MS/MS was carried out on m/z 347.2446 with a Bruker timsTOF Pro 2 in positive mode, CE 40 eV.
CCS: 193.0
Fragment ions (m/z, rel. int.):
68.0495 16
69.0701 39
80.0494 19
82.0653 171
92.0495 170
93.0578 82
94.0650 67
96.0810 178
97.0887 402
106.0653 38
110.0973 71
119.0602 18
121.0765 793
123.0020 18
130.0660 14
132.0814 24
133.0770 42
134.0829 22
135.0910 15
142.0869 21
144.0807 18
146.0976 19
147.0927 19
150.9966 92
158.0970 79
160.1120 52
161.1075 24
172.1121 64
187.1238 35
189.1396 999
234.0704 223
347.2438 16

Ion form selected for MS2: [M+H]+. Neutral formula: C19H30N4O2. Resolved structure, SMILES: C1CC(NC2CCN(C(=O)OC)CC2)C(C)CN1Cc1ccccn1.
